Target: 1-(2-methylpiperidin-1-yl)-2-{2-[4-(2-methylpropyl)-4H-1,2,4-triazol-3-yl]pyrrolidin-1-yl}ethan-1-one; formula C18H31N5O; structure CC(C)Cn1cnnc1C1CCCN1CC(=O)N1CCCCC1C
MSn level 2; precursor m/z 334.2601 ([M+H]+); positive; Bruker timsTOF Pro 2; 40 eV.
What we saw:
+ [<5%]: 98.0968. ++ [5-30%]: 84.0810. +++ [>30%]: 209.1656	82.0654.
